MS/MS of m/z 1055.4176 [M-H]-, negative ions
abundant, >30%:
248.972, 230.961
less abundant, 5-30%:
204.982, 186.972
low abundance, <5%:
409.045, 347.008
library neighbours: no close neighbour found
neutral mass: 1056.4252
formula: C52H74Cl2O18
groups: ester; lactone; phenol; alcohol; methoxy; benzene ring; aryl chloride
smiles: CCc1c(Cl)c(O)c(Cl)c(O)c1C(=O)OC1C(C)OC(OCC2=CC=CCC(O)C(C)=CC(CC)C(OC3OC(C)(C)C(OC(=O)C(C)C)C(O)C3O)C(C)=CC(C)=CCC(C(C)O)OC2=O)C(OC)C1O
name: Fidaxomicin
instrument: Orbitrap ID-X
collision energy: 30% (normalized)
